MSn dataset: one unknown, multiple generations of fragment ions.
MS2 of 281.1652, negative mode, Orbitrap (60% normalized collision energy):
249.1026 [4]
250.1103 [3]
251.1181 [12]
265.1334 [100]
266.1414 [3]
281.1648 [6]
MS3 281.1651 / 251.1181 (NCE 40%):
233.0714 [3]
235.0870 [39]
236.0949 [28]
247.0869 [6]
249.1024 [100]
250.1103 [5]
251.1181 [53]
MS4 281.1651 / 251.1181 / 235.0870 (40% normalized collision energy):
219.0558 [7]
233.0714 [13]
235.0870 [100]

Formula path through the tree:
C18H21N2O-, minus C2H6 gives C16H15N2O-, minus CH4 gives C15H11N2O-
adduct: [M-H]-
formula: C18H22N2O
name: Malonoben
smiles: CC(C)(C)c1cc(C=C(C#N)C#N)cc(C(C)(C)C)c1O
